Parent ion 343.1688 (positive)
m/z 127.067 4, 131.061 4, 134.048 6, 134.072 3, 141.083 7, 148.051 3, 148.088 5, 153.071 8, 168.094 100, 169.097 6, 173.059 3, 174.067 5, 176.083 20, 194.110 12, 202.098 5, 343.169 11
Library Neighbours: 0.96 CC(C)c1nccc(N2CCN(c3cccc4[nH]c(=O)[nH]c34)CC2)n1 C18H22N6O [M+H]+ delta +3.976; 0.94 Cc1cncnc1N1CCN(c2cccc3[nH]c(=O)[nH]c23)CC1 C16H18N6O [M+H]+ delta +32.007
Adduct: [M+H]+
Neutral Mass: 342.1604
Formula: C17H19FN6O
Smiles: CCc1ncnc(N2CCN(c3cccc4[nH]c(=O)[nH]c34)CC2)c1F
Instrument: Bruker timsTOF Pro 2
Collision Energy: 40 eV
Ccs: 187.6
